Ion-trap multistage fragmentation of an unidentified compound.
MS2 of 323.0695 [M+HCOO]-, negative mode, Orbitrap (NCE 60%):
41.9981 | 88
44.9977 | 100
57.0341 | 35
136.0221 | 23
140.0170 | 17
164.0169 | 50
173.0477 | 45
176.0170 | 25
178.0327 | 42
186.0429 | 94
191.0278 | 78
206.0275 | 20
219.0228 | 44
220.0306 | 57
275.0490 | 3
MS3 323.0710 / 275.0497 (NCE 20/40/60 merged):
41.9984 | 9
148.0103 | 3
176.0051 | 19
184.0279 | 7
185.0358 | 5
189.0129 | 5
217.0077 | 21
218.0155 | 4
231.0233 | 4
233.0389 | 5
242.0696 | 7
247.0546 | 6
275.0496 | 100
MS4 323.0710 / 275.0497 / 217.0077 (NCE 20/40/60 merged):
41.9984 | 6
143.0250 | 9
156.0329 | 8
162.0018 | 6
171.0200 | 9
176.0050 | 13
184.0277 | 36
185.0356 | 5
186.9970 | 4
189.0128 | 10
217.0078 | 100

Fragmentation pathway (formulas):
C14H15N2O5S-, minus CH4O2 gives C13H11N2O3S-, minus C3H6O gives C10H5N2O2S-
Q: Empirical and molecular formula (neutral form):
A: C13H14N2O3S
Q: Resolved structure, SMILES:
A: CC1(O)CN(C(=O)c2ccc3c(c2)NC(=O)CS3)C1
